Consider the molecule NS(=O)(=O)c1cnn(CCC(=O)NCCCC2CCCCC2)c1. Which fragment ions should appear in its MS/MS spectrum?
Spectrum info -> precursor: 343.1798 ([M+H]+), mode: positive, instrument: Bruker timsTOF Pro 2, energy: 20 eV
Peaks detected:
343.1803,63 "C15H27N4O3S+"
326.1546,11 "C15H24N3O3S+"
202.0290,56
196.1705,100 "C12H22NO+"
194.1552,8 "C12H20NO+"
187.0183,5
